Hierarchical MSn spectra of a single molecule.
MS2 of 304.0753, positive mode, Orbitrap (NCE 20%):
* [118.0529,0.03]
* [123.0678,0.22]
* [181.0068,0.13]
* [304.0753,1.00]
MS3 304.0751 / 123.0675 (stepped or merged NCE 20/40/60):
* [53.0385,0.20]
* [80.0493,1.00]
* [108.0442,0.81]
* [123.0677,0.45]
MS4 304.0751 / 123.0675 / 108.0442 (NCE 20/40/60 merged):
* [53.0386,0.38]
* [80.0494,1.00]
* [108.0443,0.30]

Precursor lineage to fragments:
C14H14N3O3S+, minus C7H5N2O2S gives C7H9NO+, minus CH3 gives C6H6NO+
Adduct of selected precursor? [M+H]+. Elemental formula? C14H13N3O3S. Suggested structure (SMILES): N(c1ccccc1OC)S(=O)(=O)c1c[nH]c2ncccc12.
